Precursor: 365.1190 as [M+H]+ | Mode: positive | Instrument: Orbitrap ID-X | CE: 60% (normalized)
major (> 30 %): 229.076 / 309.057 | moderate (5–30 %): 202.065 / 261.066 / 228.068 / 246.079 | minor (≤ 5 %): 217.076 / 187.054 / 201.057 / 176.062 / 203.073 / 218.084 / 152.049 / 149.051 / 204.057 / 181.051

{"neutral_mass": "364.1118", "formula": "C15H17FN6O2S", "fragments": "309.057 C11H10FN6O2S+, 228.068 C11H7FN5+", "groups": "sulfonamide; pyridine; aryl fluoride", "smiles": "c1c(-c2cncc(S(=O)(=O)NC(C)(C)C)c2)cc(F)c2nc(N)nn12"}
